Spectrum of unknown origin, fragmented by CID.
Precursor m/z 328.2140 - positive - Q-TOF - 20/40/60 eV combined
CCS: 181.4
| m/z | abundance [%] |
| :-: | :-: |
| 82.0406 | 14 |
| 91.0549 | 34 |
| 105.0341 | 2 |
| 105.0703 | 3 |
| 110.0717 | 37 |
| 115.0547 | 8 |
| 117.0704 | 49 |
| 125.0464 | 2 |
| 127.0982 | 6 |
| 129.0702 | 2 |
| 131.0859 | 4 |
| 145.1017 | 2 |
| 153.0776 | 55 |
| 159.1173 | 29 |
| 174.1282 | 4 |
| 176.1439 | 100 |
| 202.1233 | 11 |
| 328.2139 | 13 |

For [M+H]+ the neutral molecule weighs 328.2140 - 1.0073 = 327.2067.
The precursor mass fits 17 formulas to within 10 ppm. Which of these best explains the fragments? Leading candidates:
C15H26FN5O2 -1.0 ppm, 94%
C18H25N5O +2.5 ppm, 100%
C16H30N3O2P -2.6 ppm, 77%
C15H29N5OS -7.8 ppm, 94%
Since C18H25N5O explains more fragment intensity than any rival, it was chosen (+2.5 ppm, RDBE 9).
Top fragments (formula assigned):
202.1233 C13H16NO+, loss of C5H10N4
176.1439 C12H18N+, loss of C6H8N4O
159.1173 C12H15+, loss of C6H11N5O
153.0776 C6H9N4O+, loss of C12H17N
117.0704 C9H9+, loss of C9H17N5O
115.0547 C9H7+, loss of C9H19N5O
110.0717 C5H8N3+, loss of C13H18N2O
91.0549 C7H7+, loss of C11H19N5O; benzyl/tropylium
82.0406 C3H4N3+, loss of C15H22N2O
Fragment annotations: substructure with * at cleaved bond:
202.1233 *C(=O)N1CC(C)(C)CC1c1ccccc1
176.1439 *N1CC(C)(C)CC1c1ccccc1
159.1173 *CC(C)(C)CC(*)c1ccccc1
153.0776 *C(=O)NCc1ncnn1CC
Assigned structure CCn1ncnc1CNC(=O)N1CC(C)(C)CC1c1ccccc1; molecular formula C18H25N5O.
